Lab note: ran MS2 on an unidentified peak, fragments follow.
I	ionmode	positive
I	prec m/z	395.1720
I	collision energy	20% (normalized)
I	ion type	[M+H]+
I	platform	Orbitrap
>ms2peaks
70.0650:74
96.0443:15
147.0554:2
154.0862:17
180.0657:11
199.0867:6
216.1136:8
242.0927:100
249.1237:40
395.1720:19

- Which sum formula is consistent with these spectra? C21H22N4O4
- Structure, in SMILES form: COc1cccc(NC(=O)N2CCC(Oc3cnc4ccccc4n3)C2)c1OC
